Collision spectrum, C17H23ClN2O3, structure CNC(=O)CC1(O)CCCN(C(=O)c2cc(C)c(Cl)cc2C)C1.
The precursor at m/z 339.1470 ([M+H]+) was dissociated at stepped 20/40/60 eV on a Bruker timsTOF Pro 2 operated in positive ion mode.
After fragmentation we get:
77.0392 5 <C6H5+>
96.0813 7 <C6H10N+>
103.0549 20 <C8H7+>
139.0317 35 <C8H8Cl+>
155.1186 17 <C8H15N2O+>
167.0269 100 <C9H8ClO+>
321.1377 15 <C17H22ClN2O2+>
339.1489 19 <C17H24ClN2O3+>
